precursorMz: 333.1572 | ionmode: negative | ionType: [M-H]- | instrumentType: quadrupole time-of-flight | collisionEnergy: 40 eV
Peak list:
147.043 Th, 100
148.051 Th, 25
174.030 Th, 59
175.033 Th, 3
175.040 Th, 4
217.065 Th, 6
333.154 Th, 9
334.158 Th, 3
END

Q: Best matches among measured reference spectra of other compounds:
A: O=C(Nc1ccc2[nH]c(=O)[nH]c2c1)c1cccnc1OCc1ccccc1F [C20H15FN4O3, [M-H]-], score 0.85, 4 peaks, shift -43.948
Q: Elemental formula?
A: C16H22N4O4
Q: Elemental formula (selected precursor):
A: C16H21N4O4-
Q: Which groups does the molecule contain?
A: ester; amide; methoxy; tertiary amine; benzene ring; imidazole
Q: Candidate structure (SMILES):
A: C(=O)(CN(CC(=O)OC)C(C)(C)C)Nc1ccc2[nH]c(=O)[nH]c2c1
